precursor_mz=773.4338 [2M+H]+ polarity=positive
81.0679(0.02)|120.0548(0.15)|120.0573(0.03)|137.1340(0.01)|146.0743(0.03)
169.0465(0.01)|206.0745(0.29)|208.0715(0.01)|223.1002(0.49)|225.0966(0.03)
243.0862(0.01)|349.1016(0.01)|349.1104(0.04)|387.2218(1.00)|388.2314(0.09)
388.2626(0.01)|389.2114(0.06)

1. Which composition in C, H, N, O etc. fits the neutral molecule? C21H30N4OS
2. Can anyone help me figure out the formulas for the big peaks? 387.2218 C21H31N4OS+; 223.1002 C10H15N4S+; 206.0745 C10H12N3S+
3. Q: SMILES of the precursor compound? CSCCC(NC(=O)C1CCC2CCCCC2C1)c1nnc2ccccn12
4. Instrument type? Bruker timsTOF Pro 2
5. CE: 60 eV
6. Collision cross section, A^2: 284.5
